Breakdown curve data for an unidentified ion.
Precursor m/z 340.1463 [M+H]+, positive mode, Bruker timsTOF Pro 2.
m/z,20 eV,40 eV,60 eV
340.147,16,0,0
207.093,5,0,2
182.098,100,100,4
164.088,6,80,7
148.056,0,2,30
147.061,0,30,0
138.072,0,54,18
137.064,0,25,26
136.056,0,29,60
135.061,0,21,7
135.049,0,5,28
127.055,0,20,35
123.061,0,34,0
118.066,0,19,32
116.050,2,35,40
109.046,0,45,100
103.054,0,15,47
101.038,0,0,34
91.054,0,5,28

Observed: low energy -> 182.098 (C10H13FNO+) base peak; high energy -> 109.046 (C7H6F+) base peak.
fragments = 182.098 C10H13FNO+, 164.088 C10H11FN+, 148.056 C9H7FN+, 147.061 C10H8F+, 138.072 C8H9FN+, 137.064 C8H8FN+, 136.056 C8H7FN+, 135.061 C9H8F+
formula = C19H18FN3O2
name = N-[(3-cyanophenyl)methyl]-2-(3-fluorophenyl)morpholine-4-carboxamide
smiles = N#Cc1cccc(CNC(=O)N2CCOC(c3cccc(F)c3)C2)c1
